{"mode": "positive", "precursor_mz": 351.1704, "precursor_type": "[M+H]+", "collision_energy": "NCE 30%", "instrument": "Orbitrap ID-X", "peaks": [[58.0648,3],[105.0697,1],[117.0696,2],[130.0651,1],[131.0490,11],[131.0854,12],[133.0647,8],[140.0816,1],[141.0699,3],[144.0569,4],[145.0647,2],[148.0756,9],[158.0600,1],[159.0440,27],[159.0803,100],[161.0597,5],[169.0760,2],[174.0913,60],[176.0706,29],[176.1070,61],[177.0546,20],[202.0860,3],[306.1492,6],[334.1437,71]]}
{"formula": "C21H22N2O3", "smiles": "NC(=O)c1ccccc1CCC(=O)N1Cc2ccc(O)cc2C2(CC2)C1"}
